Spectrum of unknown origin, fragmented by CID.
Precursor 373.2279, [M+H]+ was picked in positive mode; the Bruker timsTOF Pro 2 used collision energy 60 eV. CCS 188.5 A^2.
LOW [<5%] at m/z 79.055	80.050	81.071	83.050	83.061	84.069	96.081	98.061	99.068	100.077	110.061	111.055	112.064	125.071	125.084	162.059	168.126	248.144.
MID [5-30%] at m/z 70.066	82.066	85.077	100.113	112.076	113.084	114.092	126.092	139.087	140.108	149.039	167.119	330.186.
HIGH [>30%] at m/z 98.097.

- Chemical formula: C17H32N4O3S
- Any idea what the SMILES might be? C1CN(S(=O)(=O)N2CCCCCC2)CCN1C(=O)C1CCCNC1C
